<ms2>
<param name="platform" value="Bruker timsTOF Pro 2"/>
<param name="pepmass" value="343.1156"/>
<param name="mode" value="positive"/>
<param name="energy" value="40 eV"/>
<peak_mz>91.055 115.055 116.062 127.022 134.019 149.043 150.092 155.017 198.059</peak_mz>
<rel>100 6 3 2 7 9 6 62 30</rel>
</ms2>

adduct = [M+H]+
diagnostic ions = 91.055 = benzyl/tropylium
formula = C15H22N2O3S2
groups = amide, sulfonamide, thioether, benzene ring
smiles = CC(SCc1cccc(S(=O)(=O)N(C)C)c1)C(=O)NC1CC1
